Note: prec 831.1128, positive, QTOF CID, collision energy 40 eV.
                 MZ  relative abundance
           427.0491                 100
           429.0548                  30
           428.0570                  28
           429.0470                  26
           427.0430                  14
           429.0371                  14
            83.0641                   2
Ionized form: [2M+Na]+. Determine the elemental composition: C19H17ClN2O4S.
